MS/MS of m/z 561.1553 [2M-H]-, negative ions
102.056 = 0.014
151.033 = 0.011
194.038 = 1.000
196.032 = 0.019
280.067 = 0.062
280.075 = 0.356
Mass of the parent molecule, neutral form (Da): 281.0819. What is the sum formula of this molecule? C14H16ClNO3. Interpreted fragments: 280.075 C14H15ClNO3-, 194.038 C10H9ClNO-. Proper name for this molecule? 3-{[2-(2-chlorophenyl)cyclopropyl]formamido}-2-methylpropanoic acid. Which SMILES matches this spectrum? CC(CNC(=O)C1CC1c1ccccc1Cl)C(=O)O. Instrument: Bruker timsTOF Pro 2. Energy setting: 60 eV. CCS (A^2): 215.3.
